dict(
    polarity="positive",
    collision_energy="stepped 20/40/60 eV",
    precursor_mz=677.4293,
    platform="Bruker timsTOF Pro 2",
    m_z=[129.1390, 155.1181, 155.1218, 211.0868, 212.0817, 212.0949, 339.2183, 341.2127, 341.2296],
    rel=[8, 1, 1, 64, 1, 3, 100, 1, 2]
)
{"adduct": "[2M+H]+", "formula": "C20H26N4O", "fragments": "339.2183 C20H27N4O+; 211.0868 C13H11N2O+; 129.1390 C7H17N2+", "rdbe": "10", "name": "2-[4-(propan-2-yl)piperazine-1-carbonyl]-N-[(pyridin-3-yl)methyl]aniline", "smiles": "CC(C)N1CCN(C(=O)c2ccccc2NCc2cccnc2)CC1"}
